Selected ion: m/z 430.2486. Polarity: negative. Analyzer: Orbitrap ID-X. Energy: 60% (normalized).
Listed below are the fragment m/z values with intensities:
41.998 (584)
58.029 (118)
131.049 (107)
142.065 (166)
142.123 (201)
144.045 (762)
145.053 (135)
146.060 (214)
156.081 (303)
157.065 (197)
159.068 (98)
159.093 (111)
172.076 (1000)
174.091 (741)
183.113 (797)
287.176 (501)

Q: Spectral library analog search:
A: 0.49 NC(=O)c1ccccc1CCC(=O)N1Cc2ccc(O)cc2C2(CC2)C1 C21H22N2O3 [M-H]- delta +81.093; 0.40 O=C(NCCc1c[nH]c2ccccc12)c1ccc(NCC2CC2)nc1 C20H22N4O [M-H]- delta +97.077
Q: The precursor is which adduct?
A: [M-H]-
Q: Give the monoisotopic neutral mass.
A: 431.2573
Q: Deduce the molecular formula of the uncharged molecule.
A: C27H33N3O2
Q: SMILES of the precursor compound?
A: CC(C)CCNC(=O)C1(C)CCc2ccccc2C(=O)N1CCc1c[nH]c2ccccc12
